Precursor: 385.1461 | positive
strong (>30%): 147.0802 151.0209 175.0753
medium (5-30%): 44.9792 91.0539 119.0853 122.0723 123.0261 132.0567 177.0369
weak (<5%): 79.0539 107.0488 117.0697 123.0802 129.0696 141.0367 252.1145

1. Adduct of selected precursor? [M+H]+
2. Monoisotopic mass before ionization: 384.1395
3. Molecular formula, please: C22H24O4S
4. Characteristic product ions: 91.0539 = benzyl/tropylium
5. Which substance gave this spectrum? Elafibranor
6. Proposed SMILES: CSc1ccc(C(=O)C=Cc2cc(C)c(OC(C)(C)C(=O)O)c(C)c2)cc1
7. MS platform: Orbitrap ID-X
8. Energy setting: 60% (normalized)
